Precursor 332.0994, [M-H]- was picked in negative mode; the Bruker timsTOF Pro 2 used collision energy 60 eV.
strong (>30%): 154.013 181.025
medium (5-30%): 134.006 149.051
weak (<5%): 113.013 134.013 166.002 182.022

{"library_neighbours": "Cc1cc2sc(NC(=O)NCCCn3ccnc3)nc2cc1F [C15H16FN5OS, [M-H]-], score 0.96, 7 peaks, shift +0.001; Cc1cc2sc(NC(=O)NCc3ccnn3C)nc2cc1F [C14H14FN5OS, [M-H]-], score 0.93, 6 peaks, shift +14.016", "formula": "C15H16FN5OS", "groups": "urea; benzene ring; pyrazole; thiazole; aryl fluoride", "smiles": "Cc1cc2sc(NC(=O)NCCc3ccn(C)n3)nc2cc1F"}
